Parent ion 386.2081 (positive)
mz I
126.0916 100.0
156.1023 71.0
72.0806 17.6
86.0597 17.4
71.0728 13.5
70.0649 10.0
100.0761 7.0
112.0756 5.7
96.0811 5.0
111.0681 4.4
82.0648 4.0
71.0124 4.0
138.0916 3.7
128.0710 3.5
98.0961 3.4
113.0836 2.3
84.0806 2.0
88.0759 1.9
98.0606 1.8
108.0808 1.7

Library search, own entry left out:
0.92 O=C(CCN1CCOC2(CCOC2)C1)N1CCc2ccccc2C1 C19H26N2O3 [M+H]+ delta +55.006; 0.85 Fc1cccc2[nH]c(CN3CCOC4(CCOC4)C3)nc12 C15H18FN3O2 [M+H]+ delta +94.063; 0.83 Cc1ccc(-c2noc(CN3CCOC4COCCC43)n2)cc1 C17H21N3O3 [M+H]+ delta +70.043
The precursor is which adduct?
[M+H]+
Which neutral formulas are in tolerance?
C21H27N3O4 (+1.7 ppm), C16H33FNO6P (-5.5 ppm), C16H25F2N7O2 (-7.7 ppm); 63 CHNOPSFCl formulas within 10 ppm
Molecular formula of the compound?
C21H27N3O4
Which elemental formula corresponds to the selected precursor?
C21H28N3O4+
In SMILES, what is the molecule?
O=C(CN1CCOC2(CCOC2)C1)N1c2ccccc2NC(=O)C12CCCC2
Instrument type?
Bruker timsTOF Pro 2
Energy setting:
60 eV
Collision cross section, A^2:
195.6
